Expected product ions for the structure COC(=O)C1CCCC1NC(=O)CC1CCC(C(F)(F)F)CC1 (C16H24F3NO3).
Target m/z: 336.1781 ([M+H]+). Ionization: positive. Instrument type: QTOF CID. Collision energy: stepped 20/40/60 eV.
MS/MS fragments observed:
-----
336.179:12 (C16H25F3NO3+)
304.153:100 (C15H21F3NO2+)
165.089:6 (C8H12F3+)
145.083:17 (C8H11F2+)
144.103:17 (C7H14NO2+)
125.077:14
112.076:84 (C6H10NO+)
95.050:50 (C6H7O+)
69.070:5 (C5H9+)
67.055:6 (C5H7+)
-----
Collision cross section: 174.6
